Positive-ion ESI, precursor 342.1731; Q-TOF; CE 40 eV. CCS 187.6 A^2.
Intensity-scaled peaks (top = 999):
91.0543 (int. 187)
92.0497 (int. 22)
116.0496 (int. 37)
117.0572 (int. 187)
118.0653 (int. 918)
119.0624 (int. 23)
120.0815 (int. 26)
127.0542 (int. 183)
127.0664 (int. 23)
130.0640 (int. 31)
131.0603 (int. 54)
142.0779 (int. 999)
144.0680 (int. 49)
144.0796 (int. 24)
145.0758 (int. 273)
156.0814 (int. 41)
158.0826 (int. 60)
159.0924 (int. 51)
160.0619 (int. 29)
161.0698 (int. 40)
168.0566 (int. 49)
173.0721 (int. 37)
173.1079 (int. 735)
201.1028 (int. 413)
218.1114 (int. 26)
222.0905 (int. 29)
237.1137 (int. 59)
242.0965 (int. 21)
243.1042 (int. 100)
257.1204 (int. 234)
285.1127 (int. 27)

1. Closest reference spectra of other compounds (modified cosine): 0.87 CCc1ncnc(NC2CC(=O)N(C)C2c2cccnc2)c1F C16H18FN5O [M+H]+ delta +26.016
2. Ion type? [M+H]+
3. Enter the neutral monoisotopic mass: 341.1652
4. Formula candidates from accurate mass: C18H20FN5O (+1.9 ppm), C10H27N7O2S2 (-2.8 ppm), C10H24FN7O3S (+3.8 ppm), C18H23N5S (-4.7 ppm), C19H29Cl2N (-5.5 ppm); 37 CHNOPSFCl formulas within 10 ppm
5. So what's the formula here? C18H20FN5O
6. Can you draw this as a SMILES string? CCc1ncnc(NC2CC(=O)N(C3CC3)C2c2cccnc2)c1F
7. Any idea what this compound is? (4R,5S)-1-cyclopropyl-4-[(6-ethyl-5-fluoropyrimidin-4-yl)amino]-5-(pyridin-3-yl)pyrrolidin-2-one
